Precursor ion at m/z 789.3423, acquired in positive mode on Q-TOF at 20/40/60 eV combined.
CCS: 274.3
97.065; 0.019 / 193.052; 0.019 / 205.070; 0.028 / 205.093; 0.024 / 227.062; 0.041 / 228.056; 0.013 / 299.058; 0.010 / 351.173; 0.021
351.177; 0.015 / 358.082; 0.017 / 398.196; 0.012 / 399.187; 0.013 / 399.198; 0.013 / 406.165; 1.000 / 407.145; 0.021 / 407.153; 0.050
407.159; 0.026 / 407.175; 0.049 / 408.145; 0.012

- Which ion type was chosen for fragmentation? [2M+Na]+
- Proposed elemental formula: C20H22FN5O2
- Note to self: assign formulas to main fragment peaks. 406.165 C20H22FN5NaO2+
- Structural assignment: Cn1ncc2c(=O)[nH]c(CCC(=O)N3CCC(c4ccc(F)cc4)CC3)nc21
